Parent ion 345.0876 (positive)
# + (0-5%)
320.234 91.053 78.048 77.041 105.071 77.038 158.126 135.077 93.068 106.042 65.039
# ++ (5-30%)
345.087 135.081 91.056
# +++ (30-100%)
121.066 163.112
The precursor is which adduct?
[M+Na]+
Monoisotopic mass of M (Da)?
322.0987
Candidate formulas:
C14H20ClFO5 (+0.2 ppm), C13H20F2N2OS2 (-0.4 ppm), C15H18N2O4S (-1.1 ppm), C11H22F3O3PS (+1.4 ppm), C16H14N6S (-5.2 ppm); 70 CHNOPSFCl formulas within 10 ppm
What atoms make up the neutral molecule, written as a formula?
C15H18N2O4S
Formula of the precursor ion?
C15H18N2NaO4S+
Note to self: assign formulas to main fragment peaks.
135.081 C9H11O+; 121.066 C8H9O+; 78.048 C6H6+
Give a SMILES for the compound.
N(C(=O)c1cc(C(N)=O)cs1)C(COC)c1ccc(CC)o1
MS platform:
Bruker timsTOF Pro 2
Energy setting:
stepped 20/40/60 eV
Collision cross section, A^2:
186.3
